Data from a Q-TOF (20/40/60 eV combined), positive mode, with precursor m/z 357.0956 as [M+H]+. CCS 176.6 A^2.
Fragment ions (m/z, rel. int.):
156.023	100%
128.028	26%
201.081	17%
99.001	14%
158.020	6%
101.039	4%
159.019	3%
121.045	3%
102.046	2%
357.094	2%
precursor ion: C15H19ClFN4OS+
formula: C15H18ClFN4OS
rdbe: 8
smiles: Cc1nnc(SC(C)c2ccc(F)c(Cl)c2)n1CC(=O)N(C)C
name: 2-(3-{[1-(3-chloro-4-fluorophenyl)ethyl]sulfanyl}-5-methyl-4H-1,2,4-triazol-4-yl)-N,N-dimethylacetamide
